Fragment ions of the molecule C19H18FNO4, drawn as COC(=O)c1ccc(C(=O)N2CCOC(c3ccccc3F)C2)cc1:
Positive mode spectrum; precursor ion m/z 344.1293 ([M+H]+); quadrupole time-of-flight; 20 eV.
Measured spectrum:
72.045 3 C3H6NO+
163.040 100
164.088 11 C10H11FN+
207.066 39 C11H11O4+
225.071 13 C15H10FO+
257.097 4
312.103 10 C18H15FNO3+
326.119 3 C19H17FNO3+
344.130 66 C19H19FNO4+
